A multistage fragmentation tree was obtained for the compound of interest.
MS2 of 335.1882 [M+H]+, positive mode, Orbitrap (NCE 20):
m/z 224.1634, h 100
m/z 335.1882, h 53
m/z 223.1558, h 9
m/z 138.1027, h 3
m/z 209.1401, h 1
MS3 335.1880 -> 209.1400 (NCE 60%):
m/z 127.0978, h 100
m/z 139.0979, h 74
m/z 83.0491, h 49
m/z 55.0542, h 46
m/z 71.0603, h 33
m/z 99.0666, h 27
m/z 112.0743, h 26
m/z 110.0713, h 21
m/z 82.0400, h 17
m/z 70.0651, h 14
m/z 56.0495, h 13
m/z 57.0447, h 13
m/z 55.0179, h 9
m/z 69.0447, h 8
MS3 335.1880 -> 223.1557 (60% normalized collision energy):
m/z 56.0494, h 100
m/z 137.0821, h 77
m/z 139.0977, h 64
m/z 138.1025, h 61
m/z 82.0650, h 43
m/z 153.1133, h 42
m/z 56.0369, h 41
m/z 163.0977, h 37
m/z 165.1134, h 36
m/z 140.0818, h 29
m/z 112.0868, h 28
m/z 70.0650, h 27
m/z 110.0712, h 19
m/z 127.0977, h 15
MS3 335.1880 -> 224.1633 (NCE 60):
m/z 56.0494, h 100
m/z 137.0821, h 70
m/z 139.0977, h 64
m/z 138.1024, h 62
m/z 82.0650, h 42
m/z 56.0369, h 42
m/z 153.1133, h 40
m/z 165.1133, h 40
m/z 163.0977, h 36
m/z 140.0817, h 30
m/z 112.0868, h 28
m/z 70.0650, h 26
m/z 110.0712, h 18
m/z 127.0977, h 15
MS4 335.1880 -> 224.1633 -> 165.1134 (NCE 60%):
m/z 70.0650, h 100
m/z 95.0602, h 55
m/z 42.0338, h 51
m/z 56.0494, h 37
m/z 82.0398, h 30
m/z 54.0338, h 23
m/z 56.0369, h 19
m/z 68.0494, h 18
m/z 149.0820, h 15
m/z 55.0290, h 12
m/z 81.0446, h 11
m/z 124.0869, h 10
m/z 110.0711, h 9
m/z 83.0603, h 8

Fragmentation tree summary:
C17H24FN4O2+ -(C7H7FO)-> C10H17N4O+
C17H24FN4O2+ -(C6H5FO)-> C11H19N4O+
{"formula": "C17H23FN4O2", "smiles": "COC1CCN(c2nnc(C(C)Oc3ccccc3F)n2C)CC1"}
